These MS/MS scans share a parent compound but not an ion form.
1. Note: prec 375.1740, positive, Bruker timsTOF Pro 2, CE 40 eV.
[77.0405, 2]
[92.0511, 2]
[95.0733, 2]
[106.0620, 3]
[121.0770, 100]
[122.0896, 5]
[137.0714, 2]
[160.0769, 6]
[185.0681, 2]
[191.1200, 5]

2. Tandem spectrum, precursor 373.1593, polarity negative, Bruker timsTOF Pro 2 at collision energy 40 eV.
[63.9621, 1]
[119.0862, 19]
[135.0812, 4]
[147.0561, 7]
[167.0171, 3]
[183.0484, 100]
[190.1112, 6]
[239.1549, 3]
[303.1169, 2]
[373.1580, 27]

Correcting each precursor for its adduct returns 374.1667 from 375.1740 as [M+H]+; 374.1666 from 373.1593 as [M-H]-.
FORMULA: C20H26N2O3S
FRAGMENTS: from the [M-H]- precursor, 190.1112 C11H14N2O-; 183.0484 C9H11O2S-; 147.0561 C8H7N2O-; 119.0862 C9H11-
SMILES: CCCC(=O)Nc1cccc(NS(=O)(=O)c2ccc(CCC)cc2)c1C
NAME: N-[2-methyl-3-(4-propylbenzenesulfonamido)phenyl]butanamide
